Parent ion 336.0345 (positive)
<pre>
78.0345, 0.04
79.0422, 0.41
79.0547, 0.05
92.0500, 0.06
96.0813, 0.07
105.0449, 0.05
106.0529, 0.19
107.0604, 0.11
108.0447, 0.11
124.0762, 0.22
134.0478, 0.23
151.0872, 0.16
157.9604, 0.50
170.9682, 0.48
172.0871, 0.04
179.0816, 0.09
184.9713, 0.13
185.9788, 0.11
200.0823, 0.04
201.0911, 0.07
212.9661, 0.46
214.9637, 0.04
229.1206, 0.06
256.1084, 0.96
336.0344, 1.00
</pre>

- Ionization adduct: [M+H]+
- Formula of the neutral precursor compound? C14H14BrN3O2
- What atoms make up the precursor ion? C14H15BrN3O2+
- Interpreted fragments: 256.1084 C14H14N3O2+, 212.9661 C7H6BrN2O+, 170.9682 C6H6BrN+, 157.9604 C5H5BrN+, 134.0478 C7H6N2O+, 124.0762 C7H10NO+, 106.0529 C6H6N2+, 79.0422 C5H5N+
- Can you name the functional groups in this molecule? amide; pyridine; aryl bromide
- Name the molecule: N-[(3-bromopyridin-4-yl)methyl]-4,5,6,7-tetrahydro-1,2-benzoxazole-3-carboxamide
- Connectivity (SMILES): O=C(NCc1ccncc1Br)c1noc2c1CCCC2
- Instrument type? Bruker timsTOF Pro 2
- CE: 20/40/60 eV combined
- CCS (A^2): 176.0
